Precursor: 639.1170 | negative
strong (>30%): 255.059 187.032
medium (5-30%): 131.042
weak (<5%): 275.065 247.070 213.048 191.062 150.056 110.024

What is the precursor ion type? [2M-H]-
Which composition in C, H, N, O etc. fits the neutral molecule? C12H11F3N2O5
Annotated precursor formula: C24H21F6N4O10-
Product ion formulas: 255.059 C11H9F2N2O3-; 131.042 C5H5F2N2-
Structure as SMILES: C(=O)(O)c1ccc(C(=O)NC2CCN(CC(F)(F)F)C2=O)o1
Identify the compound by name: 5-{[2-oxo-1-(2,2,2-trifluoroethyl)pyrrolidin-3-yl]carbamoyl}furan-2-carboxylic acid
Instrument: Bruker timsTOF Pro 2
Which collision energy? 60 eV
Collision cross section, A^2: 248.2
